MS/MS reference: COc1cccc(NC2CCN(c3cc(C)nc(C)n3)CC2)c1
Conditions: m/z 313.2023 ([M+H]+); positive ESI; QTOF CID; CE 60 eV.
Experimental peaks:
136.087=1000 108.069=729 148.088=351 190.135=344 162.103=326
107.061=174 135.092=136 149.097=131 150.103=108 176.119=104
80.050=85 122.083=84 95.061=70 147.092=55 174.101=52
CCS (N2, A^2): 186.4
